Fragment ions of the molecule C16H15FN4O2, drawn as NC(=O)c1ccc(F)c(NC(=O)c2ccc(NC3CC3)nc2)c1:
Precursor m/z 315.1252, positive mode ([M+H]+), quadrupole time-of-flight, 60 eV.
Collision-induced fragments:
peak_mz=118.053 | abundance=100 | ann=C7H6N2+
peak_mz=133.076 | abundance=69 | ann=C8H9N2+
peak_mz=78.034 | abundance=51 | ann=C5H4N+
peak_mz=161.072 | abundance=43
peak_mz=106.065 | abundance=37
peak_mz=132.068 | abundance=24 | ann=C8H8N2+
peak_mz=77.038 | abundance=20 | ann=C6H5+
peak_mz=93.045 | abundance=19 | ann=C5H5N2+
peak_mz=110.041 | abundance=18 | ann=C6H5FN+
peak_mz=79.054 | abundance=16
peak_mz=134.060 | abundance=16
peak_mz=131.061 | abundance=15
peak_mz=235.075 | abundance=14
peak_mz=121.040 | abundance=14 | ann=C6H5N2O+
peak_mz=121.009 | abundance=12 | ann=C7H2FO+
peak_mz=138.036 | abundance=11 | ann=C7H5FNO+
CCS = 171.4
